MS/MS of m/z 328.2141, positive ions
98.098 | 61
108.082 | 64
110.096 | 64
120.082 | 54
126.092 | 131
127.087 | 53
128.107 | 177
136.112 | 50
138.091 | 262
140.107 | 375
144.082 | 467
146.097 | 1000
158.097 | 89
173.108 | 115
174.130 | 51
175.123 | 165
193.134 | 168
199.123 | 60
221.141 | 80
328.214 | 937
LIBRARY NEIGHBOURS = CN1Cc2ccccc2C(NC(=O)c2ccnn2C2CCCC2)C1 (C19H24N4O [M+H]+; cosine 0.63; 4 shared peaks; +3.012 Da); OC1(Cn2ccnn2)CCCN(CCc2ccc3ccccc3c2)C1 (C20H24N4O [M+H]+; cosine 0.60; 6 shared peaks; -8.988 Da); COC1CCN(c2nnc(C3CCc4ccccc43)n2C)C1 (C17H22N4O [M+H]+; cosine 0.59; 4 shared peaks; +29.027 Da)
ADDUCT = [M+H]+
CANDIDATE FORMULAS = C16H30N3O2P (-2.3 ppm), C18H25N5O (+2.8 ppm), C17H29NO5 (+6.9 ppm); 16 CHNOPSFCl formulas within 10 ppm
FORMULA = C18H25N5O
SMILES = Cc1ccccc1-n1cc(CNCC2CN(C3CC3)CCO2)nn1
NAME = [(4-cyclopropylmorpholin-2-yl)methyl]({[1-(2-methylphenyl)-1H-1,2,3-triazol-4-yl]methyl})amine
INSTRUMENT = Bruker timsTOF Pro 2
COLLISION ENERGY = 20 eV
CCS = 172.9
